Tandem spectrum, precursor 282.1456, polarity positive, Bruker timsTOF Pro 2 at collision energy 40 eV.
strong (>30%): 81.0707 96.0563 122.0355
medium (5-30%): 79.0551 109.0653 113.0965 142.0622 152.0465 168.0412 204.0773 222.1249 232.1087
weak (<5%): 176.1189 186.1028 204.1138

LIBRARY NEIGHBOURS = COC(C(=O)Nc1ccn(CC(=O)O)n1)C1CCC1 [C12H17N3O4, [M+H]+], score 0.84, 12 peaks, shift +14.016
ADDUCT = [M+H]+
FORMULA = C13H19N3O4
PRECURSOR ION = C13H20N3O4+
FRAGMENTS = 232.1087 C12H14N3O2+, 168.0412 C6H6N3O3+, 142.0622 C5H8N3O2+, 122.0355 C5H4N3O+, 109.0653 C7H9O+, 96.0563 C4H6N3+, 81.0707 C6H9+, 79.0551 C6H7+
SMILES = c1cn(CC(=O)O)nc1NC(=O)C1(OC)CCCCC1
NAME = 2-[3-(1-methoxycyclohexaneamido)-1H-pyrazol-1-yl]acetic acid
